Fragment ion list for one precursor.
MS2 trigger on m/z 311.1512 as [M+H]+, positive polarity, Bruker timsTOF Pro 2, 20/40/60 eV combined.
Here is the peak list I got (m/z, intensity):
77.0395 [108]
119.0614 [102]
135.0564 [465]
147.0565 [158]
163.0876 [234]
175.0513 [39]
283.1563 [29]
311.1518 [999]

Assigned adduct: [M+H]+. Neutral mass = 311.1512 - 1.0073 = 310.1439 Da.
Accurate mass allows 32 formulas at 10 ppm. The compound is C17H18N4O2 (+3.1 ppm, 11 rings plus double bonds).
Breaking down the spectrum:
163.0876 C9H11N2O+, loss of C8H8N2O
147.0565 C8H7N2O+, loss of C9H12N2O
135.0564 C7H7N2O+, loss of C10H12N2O
119.0614 C7H7N2+, loss of C10H12N2O2
77.0395 C6H5+, loss of C11H14N4O2; phenyl
Fragments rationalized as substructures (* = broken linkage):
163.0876 *C(=O)c1cc(C2CC2)nn1CC
147.0565 *N1CC(=O)Nc2ccccc21
135.0564 *C(=O)c1cc(C2CC2)nn1*
119.0614 *Cn1nc(C2CC2)cc1*
Everything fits CCn1nc(C2CC2)cc1C(=O)N1CC(=O)Nc2ccccc21, a C17H18N4O2 molecule.
